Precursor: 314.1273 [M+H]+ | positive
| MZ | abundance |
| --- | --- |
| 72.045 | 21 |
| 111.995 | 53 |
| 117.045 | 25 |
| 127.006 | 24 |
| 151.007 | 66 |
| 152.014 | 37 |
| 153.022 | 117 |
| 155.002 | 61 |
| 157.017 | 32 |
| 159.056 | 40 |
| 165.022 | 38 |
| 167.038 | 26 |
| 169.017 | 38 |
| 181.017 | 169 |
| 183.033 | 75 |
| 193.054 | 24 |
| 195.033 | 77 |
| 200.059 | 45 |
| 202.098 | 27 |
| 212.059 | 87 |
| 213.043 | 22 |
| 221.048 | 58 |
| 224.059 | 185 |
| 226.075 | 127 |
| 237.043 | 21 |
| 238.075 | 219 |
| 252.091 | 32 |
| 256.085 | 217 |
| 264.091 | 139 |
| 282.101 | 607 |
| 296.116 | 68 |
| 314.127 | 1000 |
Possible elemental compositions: C14H20ClN3O3 (+2.2 ppm), C20H15N3O (-4.8 ppm), C8H21ClN7O2P (+5.5 ppm), C11H20FNO8 (+8.7 ppm); 36 CHNOPSFCl formulas within 10 ppm. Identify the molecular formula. C14H20ClN3O3. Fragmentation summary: 282.101 C13H17ClN3O2+, 264.091 C13H15ClN3O+, 256.085 C11H15ClN3O2+, 238.075 C11H13ClN3O+, 226.075 C10H13ClN3O+, 224.059 C10H11ClN3O+, 181.017 C8H6ClN2O+, 153.022 C7H6ClN2+. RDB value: 6. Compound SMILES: COC1CC(CO)N(c2ncc(C(=O)N(C)C)cc2Cl)C1. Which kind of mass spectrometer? Bruker timsTOF Pro 2. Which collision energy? 20/40/60 eV combined. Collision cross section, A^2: 173.8.
